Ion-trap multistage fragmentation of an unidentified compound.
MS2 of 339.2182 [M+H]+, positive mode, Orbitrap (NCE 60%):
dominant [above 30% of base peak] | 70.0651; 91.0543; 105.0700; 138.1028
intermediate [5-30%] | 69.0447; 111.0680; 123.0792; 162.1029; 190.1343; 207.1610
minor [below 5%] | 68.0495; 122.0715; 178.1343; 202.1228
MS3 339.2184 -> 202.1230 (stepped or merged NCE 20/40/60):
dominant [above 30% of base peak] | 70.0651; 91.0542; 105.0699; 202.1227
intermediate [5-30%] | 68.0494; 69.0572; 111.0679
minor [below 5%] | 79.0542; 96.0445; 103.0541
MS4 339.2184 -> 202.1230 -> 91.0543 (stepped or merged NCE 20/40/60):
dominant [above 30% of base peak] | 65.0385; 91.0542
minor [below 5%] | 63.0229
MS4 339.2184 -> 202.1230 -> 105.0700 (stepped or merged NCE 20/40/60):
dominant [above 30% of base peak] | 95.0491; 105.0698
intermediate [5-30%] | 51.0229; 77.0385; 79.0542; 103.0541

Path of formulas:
C20H27N4O+ -(C7H11N3)-> C13H16NO+ -(C6H9NO)-> C7H7+
C20H27N4O+ -(C7H11N3)-> C13H16NO+ -(C5H7NO)-> C8H9+
1. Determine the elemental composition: C20H26N4O
2. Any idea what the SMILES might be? CC(C)c1nccc(NC2CCN(C(=O)CCc3ccccc3)C2)n1
